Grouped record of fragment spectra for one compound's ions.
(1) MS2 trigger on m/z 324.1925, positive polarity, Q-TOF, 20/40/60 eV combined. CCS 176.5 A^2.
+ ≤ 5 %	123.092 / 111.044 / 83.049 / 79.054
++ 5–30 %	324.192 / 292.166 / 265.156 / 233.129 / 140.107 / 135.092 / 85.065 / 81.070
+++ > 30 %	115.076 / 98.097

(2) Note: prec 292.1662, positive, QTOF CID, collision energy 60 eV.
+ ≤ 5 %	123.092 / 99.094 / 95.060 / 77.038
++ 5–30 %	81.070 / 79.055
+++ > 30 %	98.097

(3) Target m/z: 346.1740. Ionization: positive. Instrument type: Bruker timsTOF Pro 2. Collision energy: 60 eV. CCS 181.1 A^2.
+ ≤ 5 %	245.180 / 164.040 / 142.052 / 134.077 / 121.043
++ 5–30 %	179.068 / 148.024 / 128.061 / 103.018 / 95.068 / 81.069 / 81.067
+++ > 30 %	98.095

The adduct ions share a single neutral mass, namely 323.1852 from 324.1925 as [M+H]+; 323.1851 from 292.1662 as [M+H-CH3OH]+; 323.1848 from 346.1740 as [M+Na]+.
formula	C16H25N3O4
fragments	from the [M+Na]+ precursor, 148.024 C5H5N2NaO2+; 98.095 C6H12N+; 81.069 C6H9+
smiles	COC1(c2nc(C3(NC(C)=O)CCCCC3)no2)CCOCC1
